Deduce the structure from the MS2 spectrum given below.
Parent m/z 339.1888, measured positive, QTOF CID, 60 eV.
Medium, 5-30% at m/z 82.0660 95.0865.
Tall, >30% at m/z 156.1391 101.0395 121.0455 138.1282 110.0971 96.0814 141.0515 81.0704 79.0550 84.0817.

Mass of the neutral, [M+H]+ basis: 339.1888 - 1.0073 = 338.1815 Da
How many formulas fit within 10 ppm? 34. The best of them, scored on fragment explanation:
C13H22N8O3 +0.1 ppm, 88%
C18H24F2N2O2 +2.8 ppm, 100%
C18H27FN2OS -3.8 ppm, 100%
C21H23FN2O +6.2 ppm, 93%
C17H26N2O5 -7.8 ppm, 88%
Coverage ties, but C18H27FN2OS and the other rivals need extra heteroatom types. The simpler C18H24F2N2O2 is right (+2.8 ppm; RDBE 7).
Peak-by-peak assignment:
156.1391 C9H18NO+, loss of C9H7F2NO
141.0515 C8H7F2+, loss of C10H18N2O2
138.1282 C9H16N+, loss of C9H9F2NO2
110.0971 C7H12N+, loss of C11H13F2NO2
96.0814 C6H10N+, loss of C12H15F2NO2
Structural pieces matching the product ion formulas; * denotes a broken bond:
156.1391 *N1CCC(C2CCCO2)CC1
141.0515 *CCc1cc(F)ccc1F
Identification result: N-[2-(2,5-difluorophenyl)ethyl]-4-(oxolan-2-yl)piperidine-1-carboxamide (C18H24F2N2O2) with SMILES c1(F)ccc(F)c(CCNC(=O)N2CCC(C3CCCO3)CC2)c1.
